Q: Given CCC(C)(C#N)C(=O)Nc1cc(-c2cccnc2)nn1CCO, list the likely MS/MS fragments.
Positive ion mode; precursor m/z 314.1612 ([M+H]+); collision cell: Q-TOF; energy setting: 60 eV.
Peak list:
104.0499	43
131.0607	91
156.0563	17	C9H6N3+
160.0749	51
173.0825	100	C9H9N4+
187.0618	18	C9H7N4O+
199.0619	35	C10H7N4O+
CCS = 184.1
